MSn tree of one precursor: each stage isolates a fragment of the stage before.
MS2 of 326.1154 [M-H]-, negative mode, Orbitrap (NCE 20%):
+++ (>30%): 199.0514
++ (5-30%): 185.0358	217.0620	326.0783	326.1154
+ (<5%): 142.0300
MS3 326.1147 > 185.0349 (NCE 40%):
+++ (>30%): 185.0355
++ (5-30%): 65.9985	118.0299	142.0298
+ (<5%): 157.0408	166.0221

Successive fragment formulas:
C17H16N3O4- -(C7H11NO2)-> C10H5N2O2-
Q: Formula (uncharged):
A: C17H17N3O4
Q: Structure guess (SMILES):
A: O=C(Cn1cnc2c(oc3ccccc32)c1=O)NC1CCOCC1
